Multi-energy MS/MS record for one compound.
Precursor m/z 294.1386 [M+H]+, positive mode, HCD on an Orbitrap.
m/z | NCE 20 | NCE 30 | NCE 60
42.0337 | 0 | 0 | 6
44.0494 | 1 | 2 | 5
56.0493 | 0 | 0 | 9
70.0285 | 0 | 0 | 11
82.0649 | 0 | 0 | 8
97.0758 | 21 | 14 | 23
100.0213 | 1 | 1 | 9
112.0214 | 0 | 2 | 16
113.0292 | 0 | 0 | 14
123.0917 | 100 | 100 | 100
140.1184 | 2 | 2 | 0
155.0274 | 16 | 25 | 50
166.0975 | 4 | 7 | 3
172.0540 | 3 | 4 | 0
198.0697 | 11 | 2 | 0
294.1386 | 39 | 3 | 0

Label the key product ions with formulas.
198.0697 C8H12N3OS+; 155.0274 C6H7N2OS+; 123.0917 C7H11N2+; 113.0292 C5H7NS+; 112.0214 C5H6NS+; 97.0758 C5H9N2+; 70.0285 C3H4NO+
Composition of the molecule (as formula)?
C13H19N5OS
Structure, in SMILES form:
Cc1ncc(CNC(=O)NC(C)c2cnn(C)c2C)s1
